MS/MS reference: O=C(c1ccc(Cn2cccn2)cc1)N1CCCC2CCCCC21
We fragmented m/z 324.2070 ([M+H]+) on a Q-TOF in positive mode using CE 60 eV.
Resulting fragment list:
77.038 / 0.12 "C6H5+"
79.029 / 0.07 "C4H3N2+"
79.054 / 0.06 "C6H7+"
81.070 / 0.07 "C6H9+"
89.039 / 0.08 "C7H5+"
90.046 / 0.08 "C7H6+"
91.054 / 1.00 "C7H7+"
105.034 / 0.15 "C7H5O+"
106.065 / 0.06 "C7H8N+"
118.041 / 0.06
119.049 / 0.07 "C8H7O+"
120.081 / 0.06 "C8H10N+"
130.066 / 0.07 "C9H8N+"
138.128 / 0.17 "C9H16N+"
156.069 / 0.04 "C10H8N2+"
157.076 / 0.14 "C10H9N2+"
Collision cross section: 184.7
